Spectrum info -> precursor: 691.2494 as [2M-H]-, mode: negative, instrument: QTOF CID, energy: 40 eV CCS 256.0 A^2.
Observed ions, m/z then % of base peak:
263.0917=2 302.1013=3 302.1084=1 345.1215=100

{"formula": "C17H14N8O", "groups": "amide; benzene ring; pyridine; pyrazole", "smiles": "O=C(NCc1nnn[nH]1)c1cn(-c2ccccc2)nc1-c1cccnc1"}
